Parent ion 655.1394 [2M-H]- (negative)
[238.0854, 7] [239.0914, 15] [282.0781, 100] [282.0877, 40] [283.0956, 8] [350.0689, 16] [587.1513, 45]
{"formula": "C16H13ClN4O2", "instrument": "Bruker timsTOF Pro 2", "collision_energy": "40 eV", "ccs": "242.6"}
